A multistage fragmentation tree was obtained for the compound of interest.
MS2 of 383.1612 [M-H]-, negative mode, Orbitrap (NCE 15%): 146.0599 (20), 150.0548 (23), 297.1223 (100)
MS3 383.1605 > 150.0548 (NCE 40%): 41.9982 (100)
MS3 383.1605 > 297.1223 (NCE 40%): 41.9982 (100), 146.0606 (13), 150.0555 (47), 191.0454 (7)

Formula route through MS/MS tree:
C21H23N2O5- -(C4H6O2)-> C17H17N2O3-
Top-ranked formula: C21H24N2O5
Inferred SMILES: COC(=O)CCNC(=O)C(Cc1ccccc1)NC(=O)c1ccc(OC)cc1
